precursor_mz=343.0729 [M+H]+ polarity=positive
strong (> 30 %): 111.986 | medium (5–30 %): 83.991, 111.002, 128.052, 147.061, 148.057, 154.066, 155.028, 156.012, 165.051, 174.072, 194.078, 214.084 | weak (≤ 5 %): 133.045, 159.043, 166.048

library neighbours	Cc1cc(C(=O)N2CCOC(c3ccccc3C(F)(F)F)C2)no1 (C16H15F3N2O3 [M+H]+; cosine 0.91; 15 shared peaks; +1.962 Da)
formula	C15H13F3N2O2S
fragments	214.084 C11H11F3N+; 156.012 C6H6NO2S+; 83.991 C3H2NS+
smiles	c1cccc(C2CN(C(=O)c3cscn3)CCO2)c1C(F)(F)F
name	4-(1,3-thiazole-4-carbonyl)-2-[2-(trifluoromethyl)phenyl]morpholine
instrument	Bruker timsTOF Pro 2
collision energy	40 eV
ccs	167.5
